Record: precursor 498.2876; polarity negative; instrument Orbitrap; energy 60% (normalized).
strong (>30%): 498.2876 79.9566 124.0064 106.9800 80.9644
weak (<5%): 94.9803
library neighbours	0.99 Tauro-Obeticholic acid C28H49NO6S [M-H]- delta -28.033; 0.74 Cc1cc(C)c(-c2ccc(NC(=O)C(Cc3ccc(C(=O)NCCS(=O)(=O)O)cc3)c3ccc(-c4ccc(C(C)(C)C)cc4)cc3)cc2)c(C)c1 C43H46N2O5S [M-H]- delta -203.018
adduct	[M-H]-
formula	C26H45NO6S
diagnostic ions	124.0064 = taurine, 79.9566 = SO3 radical anion
class	Steroids and steroid derivatives / Bile acids, alcohols and derivatives
np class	Terpenoids; Steroids; Cholane steroids
smiles	CC(CCC(=O)NCCS(=O)(=O)O)C1CCC2C3C(O)CC4CC(O)CCC4(C)C3CCC12C
